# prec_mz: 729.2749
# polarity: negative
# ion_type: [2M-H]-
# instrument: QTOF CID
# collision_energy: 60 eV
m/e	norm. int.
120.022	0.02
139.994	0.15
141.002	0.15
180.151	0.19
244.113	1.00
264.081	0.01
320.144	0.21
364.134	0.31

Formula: C17H23N3O4S
Groups: carboxylic acid, sulfonamide, benzene ring, pyrazole
Smiles: CC(C)Cn1ncc(NS(=O)(=O)c2cccc(C(=O)O)c2)c1C(C)C
